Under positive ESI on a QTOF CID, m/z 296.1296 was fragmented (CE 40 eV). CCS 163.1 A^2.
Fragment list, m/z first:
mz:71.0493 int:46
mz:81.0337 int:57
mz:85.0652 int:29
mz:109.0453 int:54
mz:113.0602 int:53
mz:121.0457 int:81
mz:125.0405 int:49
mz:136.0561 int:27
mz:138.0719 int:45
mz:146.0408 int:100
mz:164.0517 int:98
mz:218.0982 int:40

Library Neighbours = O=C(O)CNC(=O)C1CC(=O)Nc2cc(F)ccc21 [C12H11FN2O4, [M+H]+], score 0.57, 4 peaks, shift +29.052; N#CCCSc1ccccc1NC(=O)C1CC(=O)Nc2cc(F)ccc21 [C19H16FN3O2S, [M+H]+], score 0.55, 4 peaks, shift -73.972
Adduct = [M+H]+
Formula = C15H18FNO4
Precursor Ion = C15H19FNO4+
Fragments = 164.0517 C9H7FNO+, 146.0408 C9H5FN+, 121.0457 C8H6F+
Diagnostic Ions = 109.0453 = fluorobenzyl
Smiles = C1C(OC)CC1C(=O)NCC(C(=O)O)c1ccc(F)cc1
